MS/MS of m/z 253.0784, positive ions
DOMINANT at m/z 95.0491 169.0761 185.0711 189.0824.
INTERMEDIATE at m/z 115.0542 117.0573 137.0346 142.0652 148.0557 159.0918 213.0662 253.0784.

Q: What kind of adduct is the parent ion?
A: [M+H]+
Q: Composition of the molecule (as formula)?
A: C12H10F2N2O2
Q: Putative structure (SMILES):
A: Cc1nn(-c2ccccc2)c(C(F)F)c1C(=O)O
Q: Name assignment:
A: 5-(difluoromethyl)-3-methyl-1-phenyl-1H-pyrazole-4-carboxylic acid
Q: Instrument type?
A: Orbitrap ID-X
Q: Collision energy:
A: NCE 45
